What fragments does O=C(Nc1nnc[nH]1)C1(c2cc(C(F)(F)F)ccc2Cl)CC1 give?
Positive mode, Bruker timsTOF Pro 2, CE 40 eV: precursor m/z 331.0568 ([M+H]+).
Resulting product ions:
<mz_values>105.070 111.030 150.024 164.044 183.042 184.050 199.013 219.019 275.074</mz_values>
<intensity_values>0.21 0.12 0.13 0.23 0.68 0.60 0.44 1.00 0.18</intensity_values>
<ann>"" "C3H3N4O+" "" "" "C10H6F3+" "" "" "C10H7ClF3+" "C13H9F2N4O+"</ann>
